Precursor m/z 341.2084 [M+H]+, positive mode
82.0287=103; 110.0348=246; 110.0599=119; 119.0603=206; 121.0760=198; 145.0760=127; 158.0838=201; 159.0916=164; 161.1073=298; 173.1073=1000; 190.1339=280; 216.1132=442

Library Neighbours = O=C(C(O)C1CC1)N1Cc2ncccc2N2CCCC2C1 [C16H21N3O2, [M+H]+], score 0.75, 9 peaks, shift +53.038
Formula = C18H24N6O
Rdbe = 10
Smiles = CC(C)n1cc(NC(=O)N2Cc3ncccc3N3CCCC3C2)cn1
Instrument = Orbitrap ID-X
Collision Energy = NCE 60%
